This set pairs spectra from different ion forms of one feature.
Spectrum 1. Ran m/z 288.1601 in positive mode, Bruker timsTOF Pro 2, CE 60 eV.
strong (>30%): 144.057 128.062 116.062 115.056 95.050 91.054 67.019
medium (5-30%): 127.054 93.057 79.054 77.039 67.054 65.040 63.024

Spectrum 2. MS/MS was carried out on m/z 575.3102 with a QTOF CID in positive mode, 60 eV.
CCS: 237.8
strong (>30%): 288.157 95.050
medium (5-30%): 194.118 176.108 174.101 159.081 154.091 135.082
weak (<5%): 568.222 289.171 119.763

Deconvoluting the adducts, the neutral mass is 287.1528 from 288.1601 as [M+H]+; 287.1515 from 575.3102 as [2M+H]+.
What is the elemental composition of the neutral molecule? C17H21NO3. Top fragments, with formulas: from the [M+H]+ precursor, 144.057 C10H8O+; 128.062 C10H8+; 116.062 C9H8+; 115.056 C9H7+; 95.050 C6H7O+. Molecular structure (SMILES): COc1cccc(C2CC(O)CN2C(=O)C=C2CCC2)c1.
